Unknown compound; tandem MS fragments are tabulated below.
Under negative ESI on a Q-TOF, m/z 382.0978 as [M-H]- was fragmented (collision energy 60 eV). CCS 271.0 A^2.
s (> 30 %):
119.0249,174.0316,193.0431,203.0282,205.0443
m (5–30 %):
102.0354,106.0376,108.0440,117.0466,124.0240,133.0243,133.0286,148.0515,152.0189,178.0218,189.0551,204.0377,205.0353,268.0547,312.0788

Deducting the [M-H]- adduct from the precursor gives 382.0978 + 1.0073 = 383.1051 Da.
Mass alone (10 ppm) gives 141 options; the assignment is C18H17N5O3S, error -0.3 ppm, RDBE 13.
Interpretation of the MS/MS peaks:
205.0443 C10H9N2OS-, loss of C8H7N3O2
193.0431 C9H9N2OS-, loss of C9H7N3O2
174.0316 C8H4N3O2-, loss of C10H12N2OS
148.0515 C7H6N3O-, loss of C11H10N2O2S
108.0440 C6H6NO-, loss of C12H10N4O2S
Hit: 2-{2-[3-(2-methoxypyridin-4-yl)-1,2,4-oxadiazol-5-yl]ethyl}-5,6-dimethyl-1H,4H-thieno[2,3-d]pyrimidin-4-one, C18H17N5O3S, COc1cc(-c2noc(CCc3nc(=O)c4c(C)c(C)sc4[nH]3)n2)ccn1
